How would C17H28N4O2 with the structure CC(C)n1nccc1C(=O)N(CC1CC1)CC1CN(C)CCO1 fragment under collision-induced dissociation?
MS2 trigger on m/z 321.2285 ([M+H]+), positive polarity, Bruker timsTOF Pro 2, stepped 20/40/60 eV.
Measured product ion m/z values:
95.0247:70[C4H3N2O+] 112.0767:15[C6H10NO+] 114.0923:34[C6H12NO+] 121.0770:4[C7H9N2+] 123.0928:4[C7H11N2+] 137.0719:15[C7H9N2O+] 149.0718:14[C8H9N2O+] 168.1395:4[C10H18NO+] 191.1188:5[C11H15N2O+] 225.1352:10[C10H17N4O2+] 267.1821:18[C13H23N4O2+] 279.1820:26[C14H23N4O2+] 321.2294:100[C17H29N4O2+]
Collision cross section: 186.3
